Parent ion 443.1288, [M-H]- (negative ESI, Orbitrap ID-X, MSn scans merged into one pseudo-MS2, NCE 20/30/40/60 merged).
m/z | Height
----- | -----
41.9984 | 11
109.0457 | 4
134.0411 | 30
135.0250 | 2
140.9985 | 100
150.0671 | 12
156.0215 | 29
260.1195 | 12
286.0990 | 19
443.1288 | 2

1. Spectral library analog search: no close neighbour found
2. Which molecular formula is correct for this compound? C22H22ClFN4O3
3. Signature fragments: 41.9984 = cyanate
4. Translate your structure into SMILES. N(C(=O)N1CCCC(c2nnc(Cc3ccc(F)cc3)o2)C1)c1cc(Cl)ccc1OC
